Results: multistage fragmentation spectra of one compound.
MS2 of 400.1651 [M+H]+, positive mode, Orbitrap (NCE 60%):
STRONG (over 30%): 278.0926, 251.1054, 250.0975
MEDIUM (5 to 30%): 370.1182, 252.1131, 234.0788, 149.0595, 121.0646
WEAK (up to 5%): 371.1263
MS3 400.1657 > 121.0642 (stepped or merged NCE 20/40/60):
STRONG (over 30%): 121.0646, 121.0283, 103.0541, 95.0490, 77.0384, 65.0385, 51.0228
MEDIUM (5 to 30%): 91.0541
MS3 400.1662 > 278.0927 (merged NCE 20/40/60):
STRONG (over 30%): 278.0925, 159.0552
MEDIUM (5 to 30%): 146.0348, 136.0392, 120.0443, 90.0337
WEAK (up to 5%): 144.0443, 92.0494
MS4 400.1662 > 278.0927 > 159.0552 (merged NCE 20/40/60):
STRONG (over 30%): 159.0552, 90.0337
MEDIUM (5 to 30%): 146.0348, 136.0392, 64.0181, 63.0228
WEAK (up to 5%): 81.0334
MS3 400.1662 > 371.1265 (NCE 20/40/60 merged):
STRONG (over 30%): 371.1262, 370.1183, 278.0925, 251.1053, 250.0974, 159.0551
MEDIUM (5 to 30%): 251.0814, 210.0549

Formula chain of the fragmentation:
C24H22N3O3+ -(C16H13N3O2)-> C8H9O+
C24H22N3O3+ -(C8H10O)-> C16H12N3O2+ -(C7H5NO)-> C9H7N2O+
C24H22N3O3+ -(C2H5)-> C22H17N3O3+
1. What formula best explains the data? C24H21N3O3
2. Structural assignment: CCOc1ccccc1C(=O)Nc1cccc(-n2c(C)nc3ccccc3c2=O)c1
